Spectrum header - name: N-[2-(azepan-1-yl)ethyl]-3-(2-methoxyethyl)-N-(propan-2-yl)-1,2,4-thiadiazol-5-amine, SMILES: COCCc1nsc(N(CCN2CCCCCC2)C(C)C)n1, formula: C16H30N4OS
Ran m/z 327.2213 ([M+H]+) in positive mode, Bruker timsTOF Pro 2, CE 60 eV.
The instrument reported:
Mass & INTENSITY % & Annotation \\
154.0437 & 100.0 & C6H8N3S+ \\
126.1283 & 28.1 & C8H16N+ \\
186.0701 & 21.2 & C7H12N3OS+ \\
101.0172 & 13.2 & C3H5N2S+ \\
74.0067 & 12.4 &  \\
141.0360 & 6.7 &  \\
72.0816 & 5.6 & C4H10N+ \\
71.9913 & 3.4 &  \\
